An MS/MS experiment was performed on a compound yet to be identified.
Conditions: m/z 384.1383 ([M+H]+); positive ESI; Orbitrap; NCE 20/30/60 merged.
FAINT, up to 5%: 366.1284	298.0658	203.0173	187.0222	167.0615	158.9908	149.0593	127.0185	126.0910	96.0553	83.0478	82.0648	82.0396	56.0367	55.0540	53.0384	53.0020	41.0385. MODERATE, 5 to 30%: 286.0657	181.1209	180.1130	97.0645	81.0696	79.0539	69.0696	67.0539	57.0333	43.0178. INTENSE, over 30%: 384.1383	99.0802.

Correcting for [M+H]+, the parent compound comes out at 384.1383 - 1.0073 = 383.1310 Da.
Mass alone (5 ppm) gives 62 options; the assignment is C17H22FN3O4S, error -1.3 ppm, RDBE 8.
Reading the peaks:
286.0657 C11H13FN3O3S+, loss of C6H10O
180.1130 C9H14N3O+, loss of C8H9FO3S
99.0802 C6H11O+, loss of C11H12FN3O3S
97.0645 C6H9O+, loss of C11H14FN3O3S
81.0696 C6H9+, loss of C11H14FN3O4S
79.0539 C6H7+, loss of C11H16FN3O4S
69.0696 C5H9+, loss of C12H14FN3O4S
Bond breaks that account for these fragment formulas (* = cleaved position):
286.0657 *n1cc(NS(=O)(=O)c2ccc(OCC)c(F)c2)cn1
180.1130 *Nc1cnn(CC2CCOCC2)c1
99.0802 *CC1CCOCC1
97.0645 *CC1CCOCC1
Everything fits n1cc(NS(=O)(=O)c2ccc(OCC)c(F)c2)cn1CC1CCOCC1, a C17H22FN3O4S molecule.
